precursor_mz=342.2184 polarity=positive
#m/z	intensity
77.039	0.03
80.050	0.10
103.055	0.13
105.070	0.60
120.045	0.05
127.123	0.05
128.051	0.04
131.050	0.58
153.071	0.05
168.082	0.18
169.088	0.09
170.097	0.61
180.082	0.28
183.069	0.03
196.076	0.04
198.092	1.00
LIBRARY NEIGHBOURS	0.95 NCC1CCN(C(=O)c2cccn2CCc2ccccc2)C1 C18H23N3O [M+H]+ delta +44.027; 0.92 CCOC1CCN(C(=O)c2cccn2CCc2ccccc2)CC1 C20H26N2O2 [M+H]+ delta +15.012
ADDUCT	[M+H]+
CANDIDATE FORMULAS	C20H27N3O2 (+2.3 ppm), C17H31ClF3N (+4.1 ppm), C18H26F3N3 (+9.5 ppm); 29 CHNOPSFCl formulas within 10 ppm
FORMULA	C20H27N3O2
SMILES	CC(O)CN1CCN(C(=O)c2cccn2CCc2ccccc2)CC1
INSTRUMENT	Bruker timsTOF Pro 2
COLLISION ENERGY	40 eV
CCS	179.4
